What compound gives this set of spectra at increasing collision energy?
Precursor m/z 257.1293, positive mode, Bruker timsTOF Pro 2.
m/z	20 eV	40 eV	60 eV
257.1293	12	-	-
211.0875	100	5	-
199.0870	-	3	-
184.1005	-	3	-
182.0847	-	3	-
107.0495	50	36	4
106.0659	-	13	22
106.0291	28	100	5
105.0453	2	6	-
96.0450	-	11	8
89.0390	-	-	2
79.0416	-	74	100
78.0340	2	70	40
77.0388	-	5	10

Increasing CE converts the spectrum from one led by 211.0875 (C13H11N2O+) to one led by 79.0416 (C5H5N+).
{"adduct": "[M+H]+", "formula": "C15H16N2O2", "smiles": "CCOCc1ccc(NC(=O)c2ccncc2)cc1", "name": "N-[4-(ethoxymethyl)phenyl]pyridine-4-carboxamide"}
